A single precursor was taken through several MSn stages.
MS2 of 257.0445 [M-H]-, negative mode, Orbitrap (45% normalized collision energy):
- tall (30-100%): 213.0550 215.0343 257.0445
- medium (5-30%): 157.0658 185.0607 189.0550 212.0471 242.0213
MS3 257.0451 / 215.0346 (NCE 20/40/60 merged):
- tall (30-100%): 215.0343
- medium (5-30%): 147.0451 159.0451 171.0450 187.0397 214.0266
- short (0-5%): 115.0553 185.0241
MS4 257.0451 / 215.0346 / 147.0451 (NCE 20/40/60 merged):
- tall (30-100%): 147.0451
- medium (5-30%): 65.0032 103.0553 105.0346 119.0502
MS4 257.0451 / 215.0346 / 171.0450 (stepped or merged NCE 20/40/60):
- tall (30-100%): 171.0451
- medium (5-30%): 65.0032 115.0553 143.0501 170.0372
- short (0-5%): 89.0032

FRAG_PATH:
C14H9O5-, minus C2H2O gives C12H7O4-, minus CO2 gives C11H7O2-
{"formula": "C14H10O5", "class": "Phenylpropanoids and polyketides > Coumarins and derivatives", "name": "Alternariol", "smiles": "Cc1cc(O)cc2oc(=O)c3c(O)cc(O)cc3c12"}
